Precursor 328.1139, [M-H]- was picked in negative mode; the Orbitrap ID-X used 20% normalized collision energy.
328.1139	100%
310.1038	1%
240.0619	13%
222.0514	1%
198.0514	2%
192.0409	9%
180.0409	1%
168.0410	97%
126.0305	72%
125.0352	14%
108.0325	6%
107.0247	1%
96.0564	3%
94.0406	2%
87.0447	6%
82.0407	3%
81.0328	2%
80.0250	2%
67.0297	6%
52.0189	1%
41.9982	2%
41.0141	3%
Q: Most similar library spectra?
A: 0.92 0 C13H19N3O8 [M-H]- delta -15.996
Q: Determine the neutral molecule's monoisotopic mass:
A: 329.1223
Q: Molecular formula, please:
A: C13H19N3O7
Q: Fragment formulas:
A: 240.0619 C9H10N3O5-, 192.0409 C8H6N3O3-, 168.0410 C6H6N3O3-, 126.0305 C4H4N3O2-, 125.0352 C5H5N2O2-
Q: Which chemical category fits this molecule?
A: Nucleosides, nucleotides, and analogues > Pyrimidine nucleosides
Q: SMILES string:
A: CC(C)C(=O)OCC1OC(n2ccc(NO)nc2=O)C(O)C1O
